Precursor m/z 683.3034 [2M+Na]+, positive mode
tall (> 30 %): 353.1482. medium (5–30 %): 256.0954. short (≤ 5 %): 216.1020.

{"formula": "C18H22N2O4", "fragments": "353.1482 C18H22N2NaO4+, 256.0954 C13H15NNaO3+", "rdbe": "9", "smiles": "CC(=O)N1CCc2ccccc2C1CC(=O)N(CC(=O)O)C1CC1", "instrument": "Bruker timsTOF Pro 2", "collision_energy": "40 eV", "ccs": "255.4"}
